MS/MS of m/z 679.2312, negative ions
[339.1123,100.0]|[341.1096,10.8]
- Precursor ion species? [2M-H]-
- Best-fit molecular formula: C16H21ClN2O4
- Assign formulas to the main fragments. 339.1123 C16H20ClN2O4-
- MS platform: Bruker timsTOF Pro 2
- CE: 20 eV
- CCS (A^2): 265.1
